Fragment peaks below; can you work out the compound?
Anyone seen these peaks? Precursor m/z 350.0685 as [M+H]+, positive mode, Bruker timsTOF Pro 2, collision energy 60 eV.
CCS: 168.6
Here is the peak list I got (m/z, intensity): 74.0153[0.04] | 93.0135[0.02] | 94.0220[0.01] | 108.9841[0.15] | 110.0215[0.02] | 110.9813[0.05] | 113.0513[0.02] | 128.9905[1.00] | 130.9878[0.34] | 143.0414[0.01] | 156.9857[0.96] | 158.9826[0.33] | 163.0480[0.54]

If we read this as [M+H]+, the neutral should be 350.0685 - 1.0073 = 349.0612 Da.
Of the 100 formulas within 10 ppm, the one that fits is C14H12ClF4N3O (+2.1 ppm, RDBE 8).
Fragment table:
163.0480 C6H6F3N2+, loss of C8H7ClFNO
156.9857 C7H3ClFO+, loss of C7H10F3N3
128.9905 C6H3ClF+, loss of C8H10F3N3O
108.9841 C6H2Cl+, loss of C8H11F4N3O
Portions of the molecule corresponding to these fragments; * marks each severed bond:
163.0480 *Cc1nccn1CC(F)(F)F
156.9857 *C(=O)c1ccc(F)cc1Cl
128.9905 *c1ccc(F)cc1Cl
108.9841 *c1ccc(*)c(Cl)c1
Best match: CN(Cc1nccn1CC(F)(F)F)C(=O)c1ccc(F)cc1Cl [C14H12ClF4N3O]
